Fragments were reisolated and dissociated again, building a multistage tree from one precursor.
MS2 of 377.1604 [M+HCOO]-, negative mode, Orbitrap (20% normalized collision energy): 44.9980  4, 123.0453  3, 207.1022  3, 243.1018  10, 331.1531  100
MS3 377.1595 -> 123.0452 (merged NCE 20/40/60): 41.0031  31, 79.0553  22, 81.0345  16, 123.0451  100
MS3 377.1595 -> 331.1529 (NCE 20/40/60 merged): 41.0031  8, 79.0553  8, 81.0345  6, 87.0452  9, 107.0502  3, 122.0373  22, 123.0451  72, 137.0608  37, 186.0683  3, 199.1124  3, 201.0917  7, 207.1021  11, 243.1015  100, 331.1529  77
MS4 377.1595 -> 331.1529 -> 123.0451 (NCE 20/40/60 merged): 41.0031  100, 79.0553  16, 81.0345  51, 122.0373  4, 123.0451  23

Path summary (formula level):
C20H25O7- -(C13H18O5)-> C7H7O2-
C20H25O7- -(CH2O2)-> C19H23O5- -(C12H16O3)-> C7H7O2-
{"formula": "C19H24O5", "smiles": "Cc1cc(O)cc(Oc2cc(C)c(CC(O)C(C)(C)O)c(O)c2)c1"}
